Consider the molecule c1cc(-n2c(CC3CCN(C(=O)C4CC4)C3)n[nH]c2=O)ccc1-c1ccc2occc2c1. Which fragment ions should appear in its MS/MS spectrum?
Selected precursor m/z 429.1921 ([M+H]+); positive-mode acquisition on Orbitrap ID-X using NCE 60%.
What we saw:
69.0331:100 C4H5O+
361.1657:18 C21H21N4O2+
68.0490:13 C4H6N+
344.1391:12 C21H18N3O2+
332.1393:10 C20H18N3O2+
70.0647:10 C4H8N+
275.1177:8
109.0755:7
82.0647:7 C5H8N+
152.0814:5 C7H10N3O+
302.0925:5 C18H12N3O2+
41.0384:5 C3H5+
